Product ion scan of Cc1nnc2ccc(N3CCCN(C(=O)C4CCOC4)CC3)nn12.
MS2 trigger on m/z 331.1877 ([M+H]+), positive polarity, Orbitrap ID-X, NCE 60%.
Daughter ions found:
71.049 240 C4H7O+
84.080 257 C5H10N+
135.066 381 C6H7N4+
162.077 322 C7H8N5+
176.093 667 C8H10N5+
190.109 295 C9H12N5+
233.151 999 C11H17N6+
331.188 461 C16H23N6O2+
